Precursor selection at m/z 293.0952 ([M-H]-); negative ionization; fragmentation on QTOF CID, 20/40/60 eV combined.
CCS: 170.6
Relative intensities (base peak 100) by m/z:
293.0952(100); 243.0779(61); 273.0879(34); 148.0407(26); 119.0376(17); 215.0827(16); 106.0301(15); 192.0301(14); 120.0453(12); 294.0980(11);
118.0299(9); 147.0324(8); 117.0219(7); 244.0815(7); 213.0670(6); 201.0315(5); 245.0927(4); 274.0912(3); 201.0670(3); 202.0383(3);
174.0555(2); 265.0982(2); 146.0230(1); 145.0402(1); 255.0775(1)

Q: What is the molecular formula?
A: C14H15FN2O4
Q: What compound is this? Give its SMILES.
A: O=C1COc2ccc(C(=O)N3CC(F)CC3CO)cc2N1
